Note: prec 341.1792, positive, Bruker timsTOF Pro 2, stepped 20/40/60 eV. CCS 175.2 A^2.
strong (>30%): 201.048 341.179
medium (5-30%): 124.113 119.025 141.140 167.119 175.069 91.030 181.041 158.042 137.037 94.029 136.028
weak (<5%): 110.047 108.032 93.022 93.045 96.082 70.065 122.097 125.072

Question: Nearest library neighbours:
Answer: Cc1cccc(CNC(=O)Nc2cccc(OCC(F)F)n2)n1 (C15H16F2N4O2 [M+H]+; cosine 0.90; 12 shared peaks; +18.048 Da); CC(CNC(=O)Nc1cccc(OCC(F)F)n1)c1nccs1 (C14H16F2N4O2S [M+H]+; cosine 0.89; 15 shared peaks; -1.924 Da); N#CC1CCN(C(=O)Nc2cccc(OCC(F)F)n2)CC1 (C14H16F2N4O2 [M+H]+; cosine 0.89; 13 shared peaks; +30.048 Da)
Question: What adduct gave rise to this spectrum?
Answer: [M+H]+
Question: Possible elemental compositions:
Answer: C18H26ClFN2O (+0.5 ppm), C16H22F2N4O2 (+2.5 ppm), C19H29FS2 (+7.2 ppm), C18H25FO5 (+9.8 ppm); 41 CHNOPSFCl formulas within 10 ppm
Question: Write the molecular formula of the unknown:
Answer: C16H22F2N4O2
Question: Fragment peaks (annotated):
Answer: 201.048 C8H7F2N2O2+; 141.140 C8H17N2+; 124.113 C8H14N+
Question: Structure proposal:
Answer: O=C(Nc1cccc(OCC(F)F)n1)NC1CCN(C2CC2)CC1
